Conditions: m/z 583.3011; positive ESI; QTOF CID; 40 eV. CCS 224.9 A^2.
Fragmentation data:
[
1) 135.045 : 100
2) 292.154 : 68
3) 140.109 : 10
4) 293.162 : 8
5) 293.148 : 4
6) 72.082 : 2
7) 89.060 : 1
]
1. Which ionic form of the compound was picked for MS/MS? [2M+H]+
2. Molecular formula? C16H21NO4
3. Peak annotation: 292.154 C16H22NO4+; 140.109 C8H14NO+; 135.045 C8H7O2+
4. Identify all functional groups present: carboxylic acid; amide; methoxy; benzene ring; piperidine
5. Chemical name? 3-[1-(2-methoxybenzoyl)piperidin-2-yl]propanoic acid
6. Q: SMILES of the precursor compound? COc1ccccc1C(=O)N1CCCCC1CCC(=O)O
